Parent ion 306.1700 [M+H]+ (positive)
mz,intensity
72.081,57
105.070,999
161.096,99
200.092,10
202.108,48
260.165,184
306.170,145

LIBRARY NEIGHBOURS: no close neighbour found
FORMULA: C17H23NO4
FRAGMENTS: 260.165 C16H22NO2+; 202.108 C9H16NO4+; 161.096 C11H13O+; 105.070 C8H9+; 72.081 C4H10N+
SMILES: CCCN(Cc1ccc(C)cc1)C(=O)C1CCC(C(=O)O)O1
INSTRUMENT: Orbitrap ID-X
COLLISION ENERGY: 20% (normalized)
